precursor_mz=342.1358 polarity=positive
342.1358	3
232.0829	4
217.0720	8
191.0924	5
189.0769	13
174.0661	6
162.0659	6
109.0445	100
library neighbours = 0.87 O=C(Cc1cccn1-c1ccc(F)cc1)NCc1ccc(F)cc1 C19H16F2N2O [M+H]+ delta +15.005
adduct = [M+H]+
candidate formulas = C17H16FN5O2 (-0.8 ppm), C14H25F2NO2S2 (-2.8 ppm), C16H23NO5S (-3.4 ppm); 27 CHNOPSFCl formulas within 5 ppm
formula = C17H16FN5O2
diagnostic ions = 109.0445 = fluorobenzyl
rdbe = 12
groups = urea; benzene ring; pyrazole; pyrimidine; aryl fluoride
smiles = O=C(NCc1ccc(F)cc1)N1CCc2nc3cc[nH]n3c(=O)c2C1
instrument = Orbitrap ID-X
collision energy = NCE 30
